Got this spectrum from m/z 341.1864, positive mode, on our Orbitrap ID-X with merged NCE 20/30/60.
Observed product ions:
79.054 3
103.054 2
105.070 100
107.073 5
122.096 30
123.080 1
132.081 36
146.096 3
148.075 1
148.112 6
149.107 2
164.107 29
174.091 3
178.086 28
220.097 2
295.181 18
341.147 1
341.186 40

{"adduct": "[M+H]+", "formula": "C20H24N2O3", "smiles": "Cc1ccc(C)c(NC(=O)CC(NCCc2ccccc2)C(=O)O)c1"}
